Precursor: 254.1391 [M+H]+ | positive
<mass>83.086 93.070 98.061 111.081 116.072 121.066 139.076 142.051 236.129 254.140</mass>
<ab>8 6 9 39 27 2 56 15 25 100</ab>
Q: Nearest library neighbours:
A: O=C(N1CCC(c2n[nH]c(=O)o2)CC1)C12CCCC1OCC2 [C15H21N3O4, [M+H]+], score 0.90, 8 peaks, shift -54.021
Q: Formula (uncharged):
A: C13H19NO4
Q: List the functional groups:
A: carboxylic acid; amide; pyrrolidine
Q: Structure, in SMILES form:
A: O=C(O)C1CCN(C(=O)C23CCCC2OCC3)C1
Q: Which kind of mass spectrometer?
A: Bruker timsTOF Pro 2
Q: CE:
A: 20 eV
Q: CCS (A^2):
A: 152.8
